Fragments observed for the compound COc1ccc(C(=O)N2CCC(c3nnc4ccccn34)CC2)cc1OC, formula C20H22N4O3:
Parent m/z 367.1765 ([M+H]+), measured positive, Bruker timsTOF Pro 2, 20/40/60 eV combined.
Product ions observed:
BEGIN PEAKS
77.039 9
79.054 4
94.042 5
109.065 3
122.037 6
137.060 13
165.055 100
367.177 25
END PEAKS
Collision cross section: 189.6
